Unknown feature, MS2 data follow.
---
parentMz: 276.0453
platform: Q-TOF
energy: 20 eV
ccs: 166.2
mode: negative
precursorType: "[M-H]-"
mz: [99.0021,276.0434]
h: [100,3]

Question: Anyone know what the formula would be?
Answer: C12H11N3O3S
Question: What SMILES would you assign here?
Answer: O=C(NCc1ccc2c(c1)OCO2)Nc1nccs1
